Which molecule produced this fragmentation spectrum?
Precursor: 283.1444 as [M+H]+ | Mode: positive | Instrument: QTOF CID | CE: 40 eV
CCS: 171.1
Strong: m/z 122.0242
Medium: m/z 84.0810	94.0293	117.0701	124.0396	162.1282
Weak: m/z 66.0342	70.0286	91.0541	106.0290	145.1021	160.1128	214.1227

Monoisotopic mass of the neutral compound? 282.1368. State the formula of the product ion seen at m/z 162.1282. C11H16N+. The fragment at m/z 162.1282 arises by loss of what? C6H3NO2. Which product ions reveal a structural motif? 91.0541 = benzyl/tropylium, 84.0810 = tetrahydropyridinium (piperidine type). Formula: C17H18N2O2. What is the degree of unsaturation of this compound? 10. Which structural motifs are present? amide; phenol; benzene ring; pyridine; piperidine. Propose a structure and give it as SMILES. O=C(c1ccc(O)nc1)N1CCC(c2ccccc2)CC1.
